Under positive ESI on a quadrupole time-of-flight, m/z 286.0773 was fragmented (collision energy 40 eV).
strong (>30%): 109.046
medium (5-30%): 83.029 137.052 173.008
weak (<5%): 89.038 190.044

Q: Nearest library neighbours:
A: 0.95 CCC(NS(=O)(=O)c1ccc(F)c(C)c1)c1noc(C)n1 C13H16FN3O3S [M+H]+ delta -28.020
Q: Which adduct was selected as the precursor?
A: [M+H]+
Q: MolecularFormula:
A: C10H12FN5O2S
Q: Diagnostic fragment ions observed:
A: 109.046 = fluorobenzyl
Q: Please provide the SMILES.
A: n1nc(CNS(=O)(=O)c2ccc(F)c(C)c2)n(C)n1
